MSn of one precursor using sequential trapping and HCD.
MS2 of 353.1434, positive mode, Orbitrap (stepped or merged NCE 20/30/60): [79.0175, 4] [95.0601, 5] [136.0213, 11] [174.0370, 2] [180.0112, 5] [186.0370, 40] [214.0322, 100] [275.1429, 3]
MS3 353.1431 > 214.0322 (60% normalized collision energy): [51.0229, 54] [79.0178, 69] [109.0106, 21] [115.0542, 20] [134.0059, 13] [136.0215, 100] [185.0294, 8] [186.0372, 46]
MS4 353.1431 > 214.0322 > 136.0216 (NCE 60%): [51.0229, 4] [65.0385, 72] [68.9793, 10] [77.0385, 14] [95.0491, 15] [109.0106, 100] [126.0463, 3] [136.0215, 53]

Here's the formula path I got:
C19H21N4OS+ -(C7H13N3)-> C12H8NOS+ -(C5H2O)-> C7H6NS+
Determine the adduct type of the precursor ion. [M+H]+. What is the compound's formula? C19H20N4OS. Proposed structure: Cc1[nH]ncc1CCCNCc1ccc(-c2nc3ccccc3s2)o1.
